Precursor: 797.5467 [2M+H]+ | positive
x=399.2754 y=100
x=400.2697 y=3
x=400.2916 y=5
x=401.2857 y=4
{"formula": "C23H34N4O2", "instrument": "Bruker timsTOF Pro 2", "collision_energy": "40 eV", "ccs": "275.2"}
